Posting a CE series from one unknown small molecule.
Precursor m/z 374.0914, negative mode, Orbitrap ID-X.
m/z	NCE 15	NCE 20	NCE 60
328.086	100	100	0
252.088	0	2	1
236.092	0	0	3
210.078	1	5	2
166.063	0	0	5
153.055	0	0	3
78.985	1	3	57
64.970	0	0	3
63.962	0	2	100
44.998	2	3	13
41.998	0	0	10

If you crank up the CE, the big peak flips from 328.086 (C14H18NO6S-) to 63.962 (O2S-).
- Fragmented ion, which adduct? [M+HCOO]-
- Anyone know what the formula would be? C14H19NO6S
- Identify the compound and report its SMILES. COc1cc(C(=O)NC2CCS(=O)(=O)C2)cc(OC)c1OC
